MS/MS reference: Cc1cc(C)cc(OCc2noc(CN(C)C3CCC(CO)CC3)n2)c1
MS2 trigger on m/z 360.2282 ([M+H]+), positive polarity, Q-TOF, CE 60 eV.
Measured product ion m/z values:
67.055=2.9% [C5H7+]
77.039=3.0% [C6H5+]
79.055=2.1% [C6H7+]
84.081=2.3% [C5H10N+]
91.055=5.6% [C7H7+]
93.070=13.0% [C7H9+]
95.086=100.0% [C7H11+]
105.070=3.9% [C8H9+]
156.139=17.2% [C9H18NO+]
